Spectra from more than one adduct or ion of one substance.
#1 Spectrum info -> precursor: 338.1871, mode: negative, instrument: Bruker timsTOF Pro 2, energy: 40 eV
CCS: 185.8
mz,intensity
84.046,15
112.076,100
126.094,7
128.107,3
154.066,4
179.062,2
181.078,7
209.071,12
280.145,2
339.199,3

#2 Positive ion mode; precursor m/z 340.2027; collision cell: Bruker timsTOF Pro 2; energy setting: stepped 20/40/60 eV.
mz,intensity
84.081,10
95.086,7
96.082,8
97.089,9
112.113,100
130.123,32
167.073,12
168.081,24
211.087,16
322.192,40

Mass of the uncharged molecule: 339.1944 from 338.1871 as [M-H]-; 339.1954 from 340.2027 as [M+H]+.
formula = C20H25N3O2
fragments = from the [M+H]+ precursor, 322.192 C20H24N3O+; 211.087 C13H11N2O+; 168.081 C12H10N+; 130.123 C7H16NO+; 112.113 C7H14N+
smiles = CC(C)(O)C1CCCN1C(=O)NCc1cccc(-c2ccccn2)c1
